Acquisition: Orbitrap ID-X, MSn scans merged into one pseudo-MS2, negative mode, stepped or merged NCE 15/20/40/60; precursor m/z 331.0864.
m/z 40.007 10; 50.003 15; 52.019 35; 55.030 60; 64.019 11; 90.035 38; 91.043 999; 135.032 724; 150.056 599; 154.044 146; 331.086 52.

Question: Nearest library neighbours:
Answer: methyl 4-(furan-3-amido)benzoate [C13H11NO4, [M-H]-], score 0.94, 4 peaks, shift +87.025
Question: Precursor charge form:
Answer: [M-H]-
Question: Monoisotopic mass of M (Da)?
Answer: 332.0943
Question: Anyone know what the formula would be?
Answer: C15H16N4O3S
Question: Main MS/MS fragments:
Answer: 154.044 C6H8N3S-, 150.056 C8H8NO2-, 91.043 C6H5N-, 90.035 C6H4N-
Question: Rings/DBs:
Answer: 10
Question: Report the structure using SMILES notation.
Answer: c1(NC(=O)Nc2c3c(nn2C)CSC3)ccc(C(=O)OC)cc1
